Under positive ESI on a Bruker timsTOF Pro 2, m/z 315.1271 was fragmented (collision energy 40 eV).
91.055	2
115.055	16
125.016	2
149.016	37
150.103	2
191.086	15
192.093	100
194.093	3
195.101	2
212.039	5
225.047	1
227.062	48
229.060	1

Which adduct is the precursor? [M+H]+
So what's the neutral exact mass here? 314.1186
Formula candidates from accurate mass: C13H16F2N4O3 (+2.5 ppm), C10H21Cl2FN6 (+3.0 ppm), C18H19ClN2O (+3.9 ppm), C9H15FN10S (+3.9 ppm), C12H26O5S2 (-7.5 ppm); 43 CHNOPSFCl formulas within 10 ppm
Molecular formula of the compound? C18H19ClN2O
Which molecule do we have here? 3-amino-1-(7-chloro-3-phenyl-1,2,3,4-tetrahydroisoquinolin-2-yl)propan-1-one
Which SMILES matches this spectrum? c1ccc(C2Cc3ccc(Cl)cc3CN2C(=O)CCN)cc1
